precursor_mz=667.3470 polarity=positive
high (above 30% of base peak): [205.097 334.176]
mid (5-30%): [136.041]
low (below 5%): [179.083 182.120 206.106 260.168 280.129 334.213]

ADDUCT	[2M+H]+
FORMULA	C17H23N3O4
PRECURSOR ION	C34H47N6O8+
FRAGMENTS	334.176 C17H24N3O4+; 280.129 C13H18N3O4+; 205.097 C11H13N2O2+; 136.041 C7H6NO2+
RDBE	8
NAME	2-[(cyclopropylmethyl)[3-(6-methyl-2-oxo-1,2-dihydropyridine-3-amido)cyclobutyl]amino]acetic acid
SMILES	Cc1ccc(C(=O)NC2CC(N(CC(=O)O)CC3CC3)C2)c(=O)[nH]1
INSTRUMENT	Bruker timsTOF Pro 2
COLLISION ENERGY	40 eV
CCS	274.5
